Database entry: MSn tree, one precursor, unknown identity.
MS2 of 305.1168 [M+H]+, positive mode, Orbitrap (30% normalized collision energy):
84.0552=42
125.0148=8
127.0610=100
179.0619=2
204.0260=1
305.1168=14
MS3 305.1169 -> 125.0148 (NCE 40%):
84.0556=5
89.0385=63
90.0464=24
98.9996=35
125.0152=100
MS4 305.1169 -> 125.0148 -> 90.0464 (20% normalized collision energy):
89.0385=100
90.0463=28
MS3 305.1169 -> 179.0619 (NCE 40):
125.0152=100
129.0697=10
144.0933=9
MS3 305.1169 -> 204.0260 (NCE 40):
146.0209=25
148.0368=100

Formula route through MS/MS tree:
C15H18ClN4O+ -(C8H12N4O)-> C7H6Cl+ -(Cl)-> C7H6+
C15H18ClN4O+ -(C4H6N4O)-> C11H12Cl+
Best-fit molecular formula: C15H17ClN4O
Give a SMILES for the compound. C1(C(NC(=O)c2cnnn2C)c2ccc(Cl)cc2)CCC1
